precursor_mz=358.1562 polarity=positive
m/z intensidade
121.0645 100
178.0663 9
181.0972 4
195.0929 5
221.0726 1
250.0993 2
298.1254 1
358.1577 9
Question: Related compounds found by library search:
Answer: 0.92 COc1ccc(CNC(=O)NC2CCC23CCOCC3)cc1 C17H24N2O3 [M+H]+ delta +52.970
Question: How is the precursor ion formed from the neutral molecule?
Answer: [M+H]+
Question: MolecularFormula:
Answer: C19H20FN3O3
Question: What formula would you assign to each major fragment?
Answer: 195.0929 C10H12FN2O+; 181.0972 C9H13N2O2+; 178.0663 C10H9FNO+; 121.0645 C8H9O+
Question: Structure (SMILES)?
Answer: COc1ccccc1CNC(=O)NC1CC(=O)N(c2cccc(F)c2)C1
Question: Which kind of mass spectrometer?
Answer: Orbitrap ID-X
Question: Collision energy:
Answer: NCE 15%
